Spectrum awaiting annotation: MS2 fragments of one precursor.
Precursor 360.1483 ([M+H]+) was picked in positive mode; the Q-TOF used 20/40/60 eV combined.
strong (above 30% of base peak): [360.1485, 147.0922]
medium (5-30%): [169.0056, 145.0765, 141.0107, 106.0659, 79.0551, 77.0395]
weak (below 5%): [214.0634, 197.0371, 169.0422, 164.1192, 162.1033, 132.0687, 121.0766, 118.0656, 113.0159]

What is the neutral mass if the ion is [M+H]+? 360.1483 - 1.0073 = 359.1410 Da.
Got 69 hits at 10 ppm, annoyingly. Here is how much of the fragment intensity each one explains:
C12H22ClN9S +0.8 ppm, 100%
C14H19F2N5O4 +1.4 ppm, 100%
C17H21N5O2S -1.6 ppm, 100%
C19H22ClN3O2 +2.7 ppm, 100%
C14H23Cl2N7 +5.1 ppm, 100%
Tie-break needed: C19H22ClN3O2 = C14H23Cl2N7 on fragment coverage. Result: C19H22ClN3O2 (+2.7 ppm, RDBE 10).
Main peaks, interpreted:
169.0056 C8H6ClO2+, loss of C11H17N3
147.0922 C9H11N2+, loss of C10H12ClNO2
145.0765 C9H9N2+, loss of C10H14ClNO2
106.0659 C7H8N+, loss of C12H15ClN2O2
77.0395 C6H5+, loss of C13H18ClN3O2; phenyl
Conclusion: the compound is CCOc1c(Cl)cccc1CC(=O)NC1CCCc2nc(C)ncc21, formula C19H22ClN3O2.
Stereochemistry: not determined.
